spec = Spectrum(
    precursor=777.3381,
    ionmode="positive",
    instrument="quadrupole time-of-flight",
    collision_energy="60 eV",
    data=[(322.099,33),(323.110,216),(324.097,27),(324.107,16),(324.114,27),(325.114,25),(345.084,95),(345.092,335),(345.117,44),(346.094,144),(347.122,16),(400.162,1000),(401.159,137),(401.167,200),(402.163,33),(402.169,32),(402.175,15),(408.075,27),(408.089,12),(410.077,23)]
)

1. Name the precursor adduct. [2M+Na]+
2. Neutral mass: 377.1739
3. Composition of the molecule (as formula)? C22H23N3O3
4. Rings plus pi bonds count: 13
5. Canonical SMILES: COc1ccccc1-c1cc(NC(=O)C2CCOCC2)n(-c2ccccc2)n1
